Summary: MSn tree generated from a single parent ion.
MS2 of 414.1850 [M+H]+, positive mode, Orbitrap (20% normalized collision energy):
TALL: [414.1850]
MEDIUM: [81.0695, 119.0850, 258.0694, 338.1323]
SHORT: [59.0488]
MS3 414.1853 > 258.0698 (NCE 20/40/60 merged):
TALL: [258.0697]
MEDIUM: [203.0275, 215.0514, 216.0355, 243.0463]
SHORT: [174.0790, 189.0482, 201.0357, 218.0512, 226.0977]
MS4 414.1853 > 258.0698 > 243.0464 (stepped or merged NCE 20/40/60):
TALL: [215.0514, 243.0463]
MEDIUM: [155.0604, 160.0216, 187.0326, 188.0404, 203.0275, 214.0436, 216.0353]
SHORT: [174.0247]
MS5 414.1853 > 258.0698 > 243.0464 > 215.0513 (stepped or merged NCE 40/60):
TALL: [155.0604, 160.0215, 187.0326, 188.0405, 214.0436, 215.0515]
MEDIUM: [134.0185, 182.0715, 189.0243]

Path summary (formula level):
C22H28N3O3S+ -(C9H16O2)-> C13H12N3OS+ -(CH3)-> C12H9N3OS+ -(CO)-> C11H9N3S+
Question: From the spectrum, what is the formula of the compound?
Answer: C22H27N3O3S
Question: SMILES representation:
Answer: O=c1cc(NC2CCC(OCCOC)CC2)c2cc(-c3cncs3)ccc2n1C
Question: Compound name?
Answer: CD38 inhibitor 1
